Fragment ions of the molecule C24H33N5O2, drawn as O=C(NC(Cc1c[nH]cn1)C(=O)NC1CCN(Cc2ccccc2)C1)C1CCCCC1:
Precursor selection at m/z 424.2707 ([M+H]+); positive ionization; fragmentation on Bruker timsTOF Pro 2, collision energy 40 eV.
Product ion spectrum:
**BIG PEAKS [over 30%]** 110.0722; 177.1395
**MID-SIZE PEAKS [5 to 30%]** 220.1450; 314.1984; 160.1128; 91.0551
**SMALL PEAKS [up to 5%]** 248.1401; 83.0864; 200.1190; 424.2727; 95.0614; 83.0611; 406.2602; 93.0455
Collision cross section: 207.1
